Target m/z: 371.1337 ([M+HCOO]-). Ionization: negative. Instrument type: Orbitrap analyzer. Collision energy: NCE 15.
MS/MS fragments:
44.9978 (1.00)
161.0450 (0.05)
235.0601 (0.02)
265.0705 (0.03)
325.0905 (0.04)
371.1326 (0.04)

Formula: C16H22O7
Groups: alcohol; methoxy; glycoside; benzene ring
Smiles: C=CCc1ccc(OC2OC(CO)C(O)C(O)C2O)c(OC)c1
Name: Eugenyl glucoside
Reported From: Sedum sarmentosum, Salvia officinalis, Helichrysum arenarium, Celosia argentea and 7 more
